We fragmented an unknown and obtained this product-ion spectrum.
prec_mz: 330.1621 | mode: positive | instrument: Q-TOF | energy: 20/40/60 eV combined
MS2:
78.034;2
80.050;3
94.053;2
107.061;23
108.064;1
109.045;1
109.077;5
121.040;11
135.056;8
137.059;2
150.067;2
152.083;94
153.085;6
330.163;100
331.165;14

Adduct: [M+H]+
Which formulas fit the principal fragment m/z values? 109.077 C6H9N2+; 107.061 C6H7N2+
Which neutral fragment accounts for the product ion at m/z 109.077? C12H12FNO2
What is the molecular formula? C18H20FN3O2
Calc. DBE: 10
2D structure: CNc1ccc(C(=O)NC2(c3ccc(F)cc3)CCOCC2)cn1
